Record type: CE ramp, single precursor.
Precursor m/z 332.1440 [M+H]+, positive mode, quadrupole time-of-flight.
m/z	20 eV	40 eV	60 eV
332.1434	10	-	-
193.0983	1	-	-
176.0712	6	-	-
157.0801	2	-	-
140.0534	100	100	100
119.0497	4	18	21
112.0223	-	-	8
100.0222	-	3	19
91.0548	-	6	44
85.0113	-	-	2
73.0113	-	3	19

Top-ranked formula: C17H21N3O2S
Compound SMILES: Cc1cnc(C(C)(C)NC(=O)CNC(=O)c2ccccc2C)s1
